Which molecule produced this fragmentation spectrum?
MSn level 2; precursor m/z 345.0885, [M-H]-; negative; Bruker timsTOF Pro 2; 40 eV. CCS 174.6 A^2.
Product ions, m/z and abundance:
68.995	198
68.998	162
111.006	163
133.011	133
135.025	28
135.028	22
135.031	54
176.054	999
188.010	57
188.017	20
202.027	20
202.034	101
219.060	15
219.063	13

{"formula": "C15H17F3N2O2S", "smiles": "CC(NC(=O)NCCC(O)C(F)(F)F)c1csc2ccccc12", "name": "1-[1-(1-benzothiophen-3-yl)ethyl]-3-(4,4,4-trifluoro-3-hydroxybutyl)urea"}
